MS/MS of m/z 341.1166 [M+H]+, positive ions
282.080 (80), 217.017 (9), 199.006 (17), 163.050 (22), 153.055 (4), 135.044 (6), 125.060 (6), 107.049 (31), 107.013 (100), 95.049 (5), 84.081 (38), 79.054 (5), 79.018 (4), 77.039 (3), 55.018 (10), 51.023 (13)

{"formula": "C15H20N2O5S", "diagnostic_ions": "84.081 = tetrahydropyridinium (piperidine type); 77.039 = phenyl", "smiles": "CNC(=O)C1CCCCN1S(=O)(=O)c1cccc2c1OCCO2", "instrument": "Orbitrap ID-X, MSn scans merged into one pseudo-MS2", "collision_energy": "stepped or merged NCE 20/30/40/60"}
